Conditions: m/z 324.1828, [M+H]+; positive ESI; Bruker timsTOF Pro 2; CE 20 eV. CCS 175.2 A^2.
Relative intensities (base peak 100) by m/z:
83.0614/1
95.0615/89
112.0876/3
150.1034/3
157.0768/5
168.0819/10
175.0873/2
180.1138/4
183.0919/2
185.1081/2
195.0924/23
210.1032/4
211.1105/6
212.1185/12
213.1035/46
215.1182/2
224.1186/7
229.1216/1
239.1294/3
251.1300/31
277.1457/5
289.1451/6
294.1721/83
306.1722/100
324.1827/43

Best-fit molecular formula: C18H21N5O. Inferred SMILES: Cn1ccc(CNC2CCOC2c2ccnn2-c2ccccc2)n1.
